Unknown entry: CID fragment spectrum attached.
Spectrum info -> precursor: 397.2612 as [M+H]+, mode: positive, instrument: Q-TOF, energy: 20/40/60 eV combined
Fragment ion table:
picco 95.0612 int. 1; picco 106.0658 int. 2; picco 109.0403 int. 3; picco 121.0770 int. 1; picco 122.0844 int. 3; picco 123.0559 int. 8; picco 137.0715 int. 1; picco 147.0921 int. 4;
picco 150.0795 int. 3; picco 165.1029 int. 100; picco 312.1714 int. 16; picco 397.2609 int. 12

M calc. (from [M+H]+): 397.2612 - 1.0073 = 396.2539 Da
Exam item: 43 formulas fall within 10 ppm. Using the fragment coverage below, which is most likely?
C23H32N4O2 +3.5 ppm, 99%
C18H33ClN8 +5.7 ppm, 99%
C16H29FN10O +7.4 ppm, 99%
While C23H32N4O2 and C18H33ClN8 explain an equal share of the peaks, the assignment goes to C23H32N4O2 (+3.5 ppm, RDBE 10).
Top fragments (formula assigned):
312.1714 C18H22N3O2+, loss of piperidine (C5H11N)
165.1029 C9H13N2O+, loss of C14H20N2O
147.0921 C9H11N2+, loss of C14H22N2O2
109.0403 C5H5N2O+, loss of C18H28N2O
Likely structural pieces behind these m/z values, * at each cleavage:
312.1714 *C(=O)CN(C(=O)c1cn(C)nc1C(C)(C)C)c1cccc(C)c1
165.1029 *C(=O)c1cn(C)nc1C(C)(C)C
109.0403 *C(=O)c1cn(C)nc1*
Our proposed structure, Cc1cccc(N(CC(=O)N2CCCCC2)C(=O)c2cn(C)nc2C(C)(C)C)c1, matches the formula C23H32N4O2.
